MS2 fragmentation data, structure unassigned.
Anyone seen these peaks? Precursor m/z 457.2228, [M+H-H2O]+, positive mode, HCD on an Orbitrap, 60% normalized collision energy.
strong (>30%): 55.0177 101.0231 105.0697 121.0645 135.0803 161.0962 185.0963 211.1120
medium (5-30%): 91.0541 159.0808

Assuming [M+H-H2O]+, subtracting the adduct gives 457.2228 + 17.0033 = 474.2261 Da for the neutral.
97 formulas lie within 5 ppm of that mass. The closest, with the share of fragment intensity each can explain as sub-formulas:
C19H34N6O6S +0.1 ppm, 100%
C27H30N4O4 -1.3 ppm, 100%
C26H34O8 +1.5 ppm, 100%
Candidate C26H34O8 preferred (+1.5 ppm, RDBE 10); candidates such as C27H30N4O4 achieve the same coverage only with more heteroatom kinds.
Given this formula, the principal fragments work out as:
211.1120 C15H15O+, loss of C11H18O6
185.0963 C13H13O+, loss of C13H20O6
161.0962 C11H13O+, loss of C15H20O6
159.0808 C11H11O+, loss of C15H22O6
135.0803 C9H11O+, loss of C17H22O6
121.0645 C8H9O+, loss of C18H24O6
105.0697 C8H9+, loss of C18H24O7
101.0231 C4H5O3+, loss of C22H28O4
55.0177 C3H3O+, loss of C23H30O6
Cleaved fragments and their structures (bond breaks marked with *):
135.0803 *C(C)C1=CC(=O)C=CC1(*)C
101.0231 *C(=O)CCC(=O)O
What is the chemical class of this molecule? Lipids and lipid-like molecules > Steroids and steroid derivatives > Pregnane steroids
Identification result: Methylprednisolone hemisuccinate (C26H34O8) with SMILES CC1CC2C(C(O)CC3(C)C2CCC3(O)C(=O)COC(=O)CCC(=O)O)C2(C)C=CC(=O)C=C12.
